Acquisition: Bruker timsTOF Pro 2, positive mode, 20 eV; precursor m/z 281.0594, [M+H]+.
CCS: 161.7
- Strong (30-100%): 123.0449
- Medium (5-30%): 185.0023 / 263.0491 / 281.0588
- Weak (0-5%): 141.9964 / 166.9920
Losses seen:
H2O (water) to 263.0491
So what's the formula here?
C12H12N2O4S
Detected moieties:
carboxylic acid; amide; furan; thiazole
Structure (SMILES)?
Cc1cc(C)c(C(=O)NCc2nc(C(=O)O)cs2)o1
